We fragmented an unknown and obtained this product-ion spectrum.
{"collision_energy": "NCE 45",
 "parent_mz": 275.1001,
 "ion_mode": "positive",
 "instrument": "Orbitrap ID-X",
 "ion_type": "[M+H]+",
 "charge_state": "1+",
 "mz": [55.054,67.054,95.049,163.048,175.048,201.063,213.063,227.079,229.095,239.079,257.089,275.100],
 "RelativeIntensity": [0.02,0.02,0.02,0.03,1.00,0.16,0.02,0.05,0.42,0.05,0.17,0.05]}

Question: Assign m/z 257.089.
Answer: C12H12F3N2O+
Question: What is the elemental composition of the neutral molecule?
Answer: C12H13F3N2O2
Question: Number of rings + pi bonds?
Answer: 6
Question: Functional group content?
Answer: carboxylic acid, aniline nitrogen, pyridine, piperidine, trifluoromethyl
Question: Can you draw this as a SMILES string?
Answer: O=C(O)C1CCN(c2ccc(C(F)(F)F)cn2)CC1
